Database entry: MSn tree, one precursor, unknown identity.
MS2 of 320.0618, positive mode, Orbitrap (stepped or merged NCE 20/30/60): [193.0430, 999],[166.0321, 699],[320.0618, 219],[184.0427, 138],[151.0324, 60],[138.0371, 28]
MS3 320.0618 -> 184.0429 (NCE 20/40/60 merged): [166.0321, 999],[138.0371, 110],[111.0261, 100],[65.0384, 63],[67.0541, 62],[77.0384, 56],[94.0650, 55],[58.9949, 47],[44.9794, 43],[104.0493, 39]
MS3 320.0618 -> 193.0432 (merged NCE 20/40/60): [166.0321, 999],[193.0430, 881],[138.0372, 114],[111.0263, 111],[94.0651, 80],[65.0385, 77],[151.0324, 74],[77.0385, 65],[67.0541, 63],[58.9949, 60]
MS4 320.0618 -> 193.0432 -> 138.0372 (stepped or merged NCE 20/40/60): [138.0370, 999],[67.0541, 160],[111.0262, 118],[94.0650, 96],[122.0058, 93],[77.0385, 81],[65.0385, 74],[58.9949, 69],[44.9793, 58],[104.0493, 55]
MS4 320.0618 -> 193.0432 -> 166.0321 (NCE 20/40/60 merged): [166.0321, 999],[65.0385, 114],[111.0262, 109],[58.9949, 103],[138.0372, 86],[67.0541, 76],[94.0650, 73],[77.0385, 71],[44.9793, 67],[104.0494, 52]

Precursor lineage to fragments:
C15H15ClN3OS+ -(C6H6ClN)-> C9H9N2OS+ -(C2HNO)-> C7H8NS+
C15H15ClN3OS+ -(C6H6ClN)-> C9H9N2OS+ -(CHN)-> C8H8NOS+
1. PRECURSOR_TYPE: [M+H]+
2. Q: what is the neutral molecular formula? C15H14ClN3OS
3. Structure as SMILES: Cc1sc2nc(CNc3ccccc3Cl)[nH]c(=O)c2c1C
